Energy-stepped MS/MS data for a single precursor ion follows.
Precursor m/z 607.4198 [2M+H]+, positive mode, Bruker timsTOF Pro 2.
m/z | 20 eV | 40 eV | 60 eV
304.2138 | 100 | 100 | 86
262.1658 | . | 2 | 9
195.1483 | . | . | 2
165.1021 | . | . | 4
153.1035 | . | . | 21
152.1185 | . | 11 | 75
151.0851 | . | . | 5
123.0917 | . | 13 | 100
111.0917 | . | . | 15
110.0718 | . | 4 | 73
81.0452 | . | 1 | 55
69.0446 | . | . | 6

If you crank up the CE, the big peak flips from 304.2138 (C16H26N5O+) to 123.0917 (C7H11N2+).
What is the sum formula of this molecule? C16H25N5O
Can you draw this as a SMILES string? CC(C)n1cncc1CNCC1CCCOC1c1cn[nH]c1
Any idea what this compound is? {[1-(propan-2-yl)-1H-imidazol-5-yl]methyl}({[(2R,3S)-2-(1H-pyrazol-4-yl)oxan-3-yl]methyl})amine
